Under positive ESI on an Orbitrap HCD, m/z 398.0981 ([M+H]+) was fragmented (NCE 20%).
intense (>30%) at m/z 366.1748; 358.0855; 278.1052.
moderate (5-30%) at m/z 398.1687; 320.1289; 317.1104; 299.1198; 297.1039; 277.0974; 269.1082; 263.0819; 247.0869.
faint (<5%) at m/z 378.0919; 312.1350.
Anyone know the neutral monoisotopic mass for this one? 397.0908
PRECURSOR_FORMULA: C17H18F2N3O4S+
Base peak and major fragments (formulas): 378.0919 C17H17FN3O4S+, 358.0855 C17H16N3O4S+, 317.1104 C17H15F2N2O2+, 297.1039 C17H14FN2O2+, 278.1052 C17H14N2O2+, 277.0974 C17H13N2O2+, 269.1082 C16H14FN2O+
Composition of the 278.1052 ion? C17H14N2O2+
NEUTRAL_LOSSES: FH (hydrogen fluoride) to 378.0919
What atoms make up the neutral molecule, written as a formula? C17H17F2N3O4S
Note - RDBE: 10
Functional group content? amide, methoxy, aniline nitrogen, sulfonamide, benzene ring
Best-matching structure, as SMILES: COc1ccc(C(F)(F)C(=O)Nc2ccc3c(c2)N(S(N)(=O)=O)CC3)cc1
